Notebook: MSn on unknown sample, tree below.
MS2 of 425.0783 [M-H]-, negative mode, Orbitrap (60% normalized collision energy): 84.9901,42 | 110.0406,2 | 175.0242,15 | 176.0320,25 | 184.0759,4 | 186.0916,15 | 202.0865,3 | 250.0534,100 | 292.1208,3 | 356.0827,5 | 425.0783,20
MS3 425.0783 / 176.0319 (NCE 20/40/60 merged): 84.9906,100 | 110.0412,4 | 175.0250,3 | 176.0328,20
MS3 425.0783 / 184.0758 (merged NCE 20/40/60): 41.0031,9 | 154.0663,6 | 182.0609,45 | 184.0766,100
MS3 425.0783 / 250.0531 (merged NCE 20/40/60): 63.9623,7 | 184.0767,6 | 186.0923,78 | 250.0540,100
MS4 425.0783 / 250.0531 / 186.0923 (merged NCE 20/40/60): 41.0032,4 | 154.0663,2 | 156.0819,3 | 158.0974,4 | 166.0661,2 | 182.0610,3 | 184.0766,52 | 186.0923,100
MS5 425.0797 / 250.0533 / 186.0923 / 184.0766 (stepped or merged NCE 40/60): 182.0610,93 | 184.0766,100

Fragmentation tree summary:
C19H16F3N2O4S-, minus C7H6F3NO3S gives C12H10NO-
C19H16F3N2O4S-, minus C7H4F3NO gives C12H12NO3S-, minus O2S gives C12H12NO-, minus H2 gives C12H10NO-
Based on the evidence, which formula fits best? C19H17F3N2O4S
Structure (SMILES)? c1(NS(=O)(=O)c2cc3c4c(c2)CCC(=O)N4CCC3)ccc(OC(F)(F)F)cc1
